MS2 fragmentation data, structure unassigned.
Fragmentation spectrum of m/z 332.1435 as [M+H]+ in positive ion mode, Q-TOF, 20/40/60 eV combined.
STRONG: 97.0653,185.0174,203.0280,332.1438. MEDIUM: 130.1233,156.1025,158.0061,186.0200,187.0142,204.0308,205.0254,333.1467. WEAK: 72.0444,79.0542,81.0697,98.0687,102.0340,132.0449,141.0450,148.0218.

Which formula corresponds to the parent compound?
C17H21N3O2S
Proposed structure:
CN(CC1CCCOC1)C(=O)Nc1csnc1-c1ccccc1
